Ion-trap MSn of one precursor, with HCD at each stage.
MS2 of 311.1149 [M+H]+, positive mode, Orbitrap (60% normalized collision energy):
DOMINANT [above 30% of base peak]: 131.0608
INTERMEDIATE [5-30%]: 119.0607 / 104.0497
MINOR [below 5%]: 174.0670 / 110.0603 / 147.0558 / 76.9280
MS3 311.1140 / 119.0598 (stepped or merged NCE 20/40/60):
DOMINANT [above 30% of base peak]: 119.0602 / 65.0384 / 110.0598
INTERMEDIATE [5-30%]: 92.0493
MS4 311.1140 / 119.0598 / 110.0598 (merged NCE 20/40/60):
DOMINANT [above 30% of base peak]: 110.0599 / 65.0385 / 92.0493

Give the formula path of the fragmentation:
C16H15N4O3+, minus C9H8N2O3 gives C7H7N2+
- Neutral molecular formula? C16H14N4O3
- Suggested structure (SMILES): O=C(NCc1cnn2ccccc12)Nc1ccc2c(c1)OCO2
